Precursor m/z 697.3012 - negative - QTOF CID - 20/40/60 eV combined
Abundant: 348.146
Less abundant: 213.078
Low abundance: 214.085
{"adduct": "[2M-H]-", "formula": "C19H19N5O2", "fragments": "348.146 C19H18N5O2-, 213.078 C11H9N4O-", "groups": "amide; aniline nitrogen; benzene ring; imidazole", "name": "N-{3-[benzyl(carbamoylmethyl)amino]phenyl}-1H-imidazole-5-carboxamide", "smiles": "NC(=O)CN(Cc1ccccc1)c1cccc(NC(=O)c2cnc[nH]2)c1"}
